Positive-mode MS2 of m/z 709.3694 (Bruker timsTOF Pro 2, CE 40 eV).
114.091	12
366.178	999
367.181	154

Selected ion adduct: [2M+Na]+. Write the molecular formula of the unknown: C19H25N3O3. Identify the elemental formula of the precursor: C38H50N6NaO6+. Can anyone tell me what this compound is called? 3-methoxy-4-methyl-N-[(1-methyl-1H-imidazol-2-yl)(oxan-4-yl)methyl]benzamide. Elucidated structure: COc1cc(C(=O)NC(c2nccn2C)C2CCOCC2)ccc1C.
